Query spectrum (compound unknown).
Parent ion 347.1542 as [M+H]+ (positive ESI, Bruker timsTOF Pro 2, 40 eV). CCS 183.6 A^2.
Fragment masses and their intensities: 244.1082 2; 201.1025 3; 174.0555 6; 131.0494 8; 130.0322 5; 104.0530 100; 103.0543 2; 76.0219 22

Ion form [M+H]+; neutral M computed as 347.1542 - 1.0073 = 346.1469.
We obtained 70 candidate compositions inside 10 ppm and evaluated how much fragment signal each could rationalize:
C10H22N10S2 -0.3 ppm, 98%
C17H22N4O2S +1.7 ppm, 100%
C15H27N2O3PS -3.1 ppm, 94%
C12H23ClN8S +4.1 ppm, 100%
Explained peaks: C17H22N4O2S ties C12H23ClN8S. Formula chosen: C17H22N4O2S (+1.7 ppm, RDBE 9).
Product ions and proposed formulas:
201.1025 C12H13N2O+, loss of C5H10N2OS
131.0494 C9H7O+, loss of C8H16N4OS
130.0322 C5H8NOS+, loss of C12H15N3O
104.0530 C4H10NS+, loss of C13H13N3O2
76.0219 C2H6NS+, loss of C15H17N3O2
Substructures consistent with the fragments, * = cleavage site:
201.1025 *CCc1ccc(-c2nc(CC)no2)cc1
130.0322 *C(=O)N1CCSCC1
104.0530 *N1CCSCC1
Pretty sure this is N-{2-[4-(3-ethyl-1,2,4-oxadiazol-5-yl)phenyl]ethyl}thiomorpholine-4-carboxamide, C17H22N4O2S, SMILES CCc1noc(-c2ccc(CCNC(=O)N3CCSCC3)cc2)n1.
